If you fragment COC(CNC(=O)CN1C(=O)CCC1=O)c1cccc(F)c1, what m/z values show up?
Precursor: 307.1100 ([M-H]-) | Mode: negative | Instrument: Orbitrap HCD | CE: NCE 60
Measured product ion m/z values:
112.0399: 14 / 98.0242: 100 / 84.0086: 74 / 41.9981: 34
